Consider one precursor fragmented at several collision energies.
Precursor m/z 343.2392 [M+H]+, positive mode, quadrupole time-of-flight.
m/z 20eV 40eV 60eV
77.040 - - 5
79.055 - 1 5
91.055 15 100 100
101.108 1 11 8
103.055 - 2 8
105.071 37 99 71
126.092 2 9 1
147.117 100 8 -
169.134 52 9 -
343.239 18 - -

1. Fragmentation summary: 169.134 C9H17N2O+; 147.117 C11H15+; 101.108 C5H13N2+
2. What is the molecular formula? C21H30N2O2
3. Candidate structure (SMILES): CCC(CC)(C(=O)N1CCCN(C(=O)C2CC2)CC1)c1ccccc1
